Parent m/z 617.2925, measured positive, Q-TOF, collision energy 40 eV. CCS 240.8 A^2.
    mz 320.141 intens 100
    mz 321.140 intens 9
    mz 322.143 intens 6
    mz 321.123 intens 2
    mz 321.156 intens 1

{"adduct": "[2M+Na]+", "neutral_mass": "297.1511", "formula": "C14H23N3O2S"}
